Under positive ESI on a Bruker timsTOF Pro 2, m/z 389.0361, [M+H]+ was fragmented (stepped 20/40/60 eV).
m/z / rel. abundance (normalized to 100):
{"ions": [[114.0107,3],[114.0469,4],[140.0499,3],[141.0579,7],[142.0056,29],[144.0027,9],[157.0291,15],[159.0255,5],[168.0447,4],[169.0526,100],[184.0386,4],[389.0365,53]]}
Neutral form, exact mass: 388.0285. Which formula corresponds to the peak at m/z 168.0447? C11H6NO+. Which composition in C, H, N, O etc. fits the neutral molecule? C18H13ClN2O4S. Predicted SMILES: COc1ccc(NS(=O)(=O)c2ccc3c4c(cccc24)C(=O)N3)cc1Cl.
